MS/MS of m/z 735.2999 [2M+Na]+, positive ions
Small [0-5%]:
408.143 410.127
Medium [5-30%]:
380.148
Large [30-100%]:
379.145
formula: C17H22F2N2O4
instrument: Bruker timsTOF Pro 2
collision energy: 20 eV
ccs: 250.9
